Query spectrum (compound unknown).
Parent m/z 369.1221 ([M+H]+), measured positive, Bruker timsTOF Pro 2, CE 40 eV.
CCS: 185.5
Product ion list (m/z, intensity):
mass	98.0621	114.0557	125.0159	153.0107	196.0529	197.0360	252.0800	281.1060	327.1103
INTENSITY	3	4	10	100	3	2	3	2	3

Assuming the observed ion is [M+H]+, M is 369.1221 - 1.0073 = 368.1148 Da.
Elemental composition C17H21ClN2O5 (+2.5 ppm, RDBE 8), picked from 117 formulas within 10 ppm.
Interpretation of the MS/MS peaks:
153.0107 C8H6ClO+, loss of C9H16N2O4
125.0159 C7H6Cl+, loss of C10H16N2O5; chlorobenzyl
114.0557 C5H8NO2+, loss of C12H14ClNO3
Which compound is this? 2-(N-{[4-(4-chloro-3-methylbenzoyl)morpholin-2-yl]methyl}acetamido)acetic acid, C17H21ClN2O5, SMILES CC(=O)N(CC(=O)O)CC1CN(C(=O)c2ccc(Cl)c(C)c2)CCO1.
